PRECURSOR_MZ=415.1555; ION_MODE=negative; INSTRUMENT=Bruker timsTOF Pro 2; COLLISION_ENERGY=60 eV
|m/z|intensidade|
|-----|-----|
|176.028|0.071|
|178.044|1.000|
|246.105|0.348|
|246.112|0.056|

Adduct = [M+HCOO]-
Neutral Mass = 370.1576
Candidate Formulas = C18H22N6OS (-0.8 ppm), C15H23FN6O2S (-3.9 ppm), C9H22F4N6O5 (-4.0 ppm), C15H25F3N2O3S (+9.5 ppm); 82 CHNOPSFCl formulas within 10 ppm
Formula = C18H22N6OS
Smiles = Cc1sc2ncnc(N3CCC(C(=O)NCc4c[nH]cn4)CC3)c2c1C
